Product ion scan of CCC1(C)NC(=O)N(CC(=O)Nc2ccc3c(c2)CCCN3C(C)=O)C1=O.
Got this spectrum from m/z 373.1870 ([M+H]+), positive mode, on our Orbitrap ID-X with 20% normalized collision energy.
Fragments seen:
strong (>30%): 191.1177 [C11H15N2O+]
medium (5-30%): 155.0813 [C7H11N2O2+] 173.0919 373.1865 [C19H25N4O4+]
weak (<5%): 127.0864 [C6H11N2O+] 183.0763 [C8H11N2O3+] 355.1760 [C19H23N4O3+]
